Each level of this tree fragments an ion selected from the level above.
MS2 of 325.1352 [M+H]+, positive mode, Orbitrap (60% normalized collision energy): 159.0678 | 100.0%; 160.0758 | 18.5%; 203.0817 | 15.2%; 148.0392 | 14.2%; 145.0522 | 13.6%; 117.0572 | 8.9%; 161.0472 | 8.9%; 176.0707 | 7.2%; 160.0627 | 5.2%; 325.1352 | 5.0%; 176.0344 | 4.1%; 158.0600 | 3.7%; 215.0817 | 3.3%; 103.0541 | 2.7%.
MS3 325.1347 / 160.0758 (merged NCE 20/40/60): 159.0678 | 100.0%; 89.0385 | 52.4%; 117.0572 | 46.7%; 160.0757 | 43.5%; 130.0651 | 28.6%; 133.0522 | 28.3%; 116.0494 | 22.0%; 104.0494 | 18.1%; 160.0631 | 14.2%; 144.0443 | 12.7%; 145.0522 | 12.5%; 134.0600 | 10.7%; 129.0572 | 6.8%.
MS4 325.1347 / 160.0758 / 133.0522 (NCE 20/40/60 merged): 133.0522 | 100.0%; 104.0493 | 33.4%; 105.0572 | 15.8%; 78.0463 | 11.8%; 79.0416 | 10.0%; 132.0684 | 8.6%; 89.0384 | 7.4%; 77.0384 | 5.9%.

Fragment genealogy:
C19H18FN2O2+, minus C9H8FNO gives C10H10NO+, minus C2H3 gives C8H7NO+
FORMULA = C19H17FN2O2
SMILES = COc1ccc2nccc(C(=O)NCCc3ccc(F)cc3)c2c1
NAME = N-[2-(4-fluorophenyl)ethyl]-6-methoxyquinoline-4-carboxamide
